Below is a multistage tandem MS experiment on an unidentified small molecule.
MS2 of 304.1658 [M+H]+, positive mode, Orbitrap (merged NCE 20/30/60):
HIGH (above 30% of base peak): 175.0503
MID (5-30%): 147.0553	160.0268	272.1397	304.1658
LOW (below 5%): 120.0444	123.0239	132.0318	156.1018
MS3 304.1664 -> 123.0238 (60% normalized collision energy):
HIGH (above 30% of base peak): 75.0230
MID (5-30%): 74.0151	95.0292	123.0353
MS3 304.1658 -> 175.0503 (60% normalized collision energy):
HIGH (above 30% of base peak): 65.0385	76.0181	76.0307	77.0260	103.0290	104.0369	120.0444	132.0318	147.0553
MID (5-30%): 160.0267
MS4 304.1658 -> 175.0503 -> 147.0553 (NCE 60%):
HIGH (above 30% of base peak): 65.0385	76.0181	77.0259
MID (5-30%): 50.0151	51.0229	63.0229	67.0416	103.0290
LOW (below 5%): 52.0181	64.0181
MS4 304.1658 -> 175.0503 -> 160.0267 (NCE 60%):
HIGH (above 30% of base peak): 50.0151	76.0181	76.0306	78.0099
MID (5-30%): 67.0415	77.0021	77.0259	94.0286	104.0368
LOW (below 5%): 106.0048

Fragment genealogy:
C16H22N3O3+ -(C7H15NO)-> C9H7N2O2+ -(CO)-> C8H7N2O+
C16H22N3O3+ -(C7H15NO)-> C9H7N2O2+ -(CH3)-> C8H4N2O2+
{"formula": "C16H21N3O3", "smiles": "C1CN(C(=O)c2cnn3cc(OC)ccc23)CC(C)(OC)C1"}
